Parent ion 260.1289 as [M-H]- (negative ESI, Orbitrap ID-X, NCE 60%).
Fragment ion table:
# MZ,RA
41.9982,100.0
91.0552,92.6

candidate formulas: C15H19NO3 (-1.2 ppm), C10H20ClN5O (+2.1 ppm), C9H20N5O2P (+2.7 ppm), C8H19N7OS (-3.8 ppm); 7 CHNOPSFCl formulas within 5 ppm
formula: C15H19NO3
smiles: Cc1ccccc1C(=O)NC1(C(=O)O)CCCCC1
